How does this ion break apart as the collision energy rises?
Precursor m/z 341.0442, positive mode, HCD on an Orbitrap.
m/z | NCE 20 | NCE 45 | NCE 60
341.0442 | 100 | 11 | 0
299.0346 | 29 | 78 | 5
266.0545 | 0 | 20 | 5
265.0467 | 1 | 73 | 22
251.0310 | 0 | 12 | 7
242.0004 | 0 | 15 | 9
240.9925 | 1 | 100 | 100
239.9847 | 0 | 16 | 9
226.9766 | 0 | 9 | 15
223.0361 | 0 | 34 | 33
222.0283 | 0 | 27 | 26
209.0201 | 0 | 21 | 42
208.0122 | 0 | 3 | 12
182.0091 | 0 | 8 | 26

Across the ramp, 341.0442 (C14H17N2O2S3+) is the base peak at the low end and 240.9925 (C9H9N2S3+) at the high end.
ADDUCT	[M+H]+
FRAGMENTS	299.0346 C12H15N2OS3+; 251.0310 C11H11N2OS2+; 242.0004 C9H10N2S3+; 240.9925 C9H9N2S3+; 239.9847 C9H8N2S3+; 226.9766 C8H7N2S3+; 223.0361 C10H11N2S2+; 222.0283 C10H10N2S2+
FORMULA	C14H16N2O2S3
SMILES	CC(=O)CSc1nc(SCC(C)=O)c2c(C)c(C)sc2n1
